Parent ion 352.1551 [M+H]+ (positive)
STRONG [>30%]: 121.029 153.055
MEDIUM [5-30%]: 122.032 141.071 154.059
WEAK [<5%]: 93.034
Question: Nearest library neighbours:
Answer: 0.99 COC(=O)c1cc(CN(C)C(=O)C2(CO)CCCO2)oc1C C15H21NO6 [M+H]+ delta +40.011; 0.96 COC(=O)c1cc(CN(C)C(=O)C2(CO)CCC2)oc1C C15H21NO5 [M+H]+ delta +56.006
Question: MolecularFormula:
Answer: C21H21NO4
Question: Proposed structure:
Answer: c1c(CC(=O)N(C)Cc2cc(C(=O)OC)c(C)o2)ccc2ccccc12
Question: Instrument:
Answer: Bruker timsTOF Pro 2
Question: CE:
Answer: 40 eV
Question: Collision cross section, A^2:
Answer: 191.4
